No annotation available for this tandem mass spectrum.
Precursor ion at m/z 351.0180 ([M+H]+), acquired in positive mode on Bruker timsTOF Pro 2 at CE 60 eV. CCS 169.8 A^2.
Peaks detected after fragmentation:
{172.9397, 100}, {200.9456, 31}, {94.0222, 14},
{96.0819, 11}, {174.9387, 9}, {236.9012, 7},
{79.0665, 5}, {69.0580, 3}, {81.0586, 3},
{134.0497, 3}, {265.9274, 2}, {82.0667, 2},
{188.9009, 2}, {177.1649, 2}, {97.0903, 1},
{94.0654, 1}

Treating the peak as [M+H]+ leaves a neutral of 351.0180 - 1.0073 = 350.0107 Da.
The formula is C12H16BrFN2O2S (+2.1 ppm, RDBE 5).
Taking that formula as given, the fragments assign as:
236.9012 C6H3BrFO2S+, loss of C6H14N2
172.9397 C6H3BrF+, loss of C6H14N2O2S
96.0819 C6H10N+, loss of C6H7BrFNO2S
94.0222 C6H3F+, loss of C6H14BrN2O2S
69.0580 C4H7N+, loss of C8H10BrFNO2S
Likely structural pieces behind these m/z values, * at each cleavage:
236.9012 *S(=O)(=O)c1cc(Br)ccc1F
172.9397 *c1cc(Br)ccc1F
96.0819 *CC1CCN(*)CC1
94.0222 *c1ccc(F)c(*)c1
This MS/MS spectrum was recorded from NCC1CCN(S(=O)(=O)c2cc(Br)ccc2F)CC1, which has the formula C12H16BrFN2O2S.
